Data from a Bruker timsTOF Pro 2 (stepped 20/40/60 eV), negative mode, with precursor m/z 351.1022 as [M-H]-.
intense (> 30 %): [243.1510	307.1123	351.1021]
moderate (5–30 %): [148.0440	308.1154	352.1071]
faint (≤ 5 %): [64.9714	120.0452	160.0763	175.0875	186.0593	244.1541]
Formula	C16H20N2O5S
Smiles	O=C(O)C1CCCN(S(=O)(=O)C2CN(C(=O)c3ccccc3)C2)C1
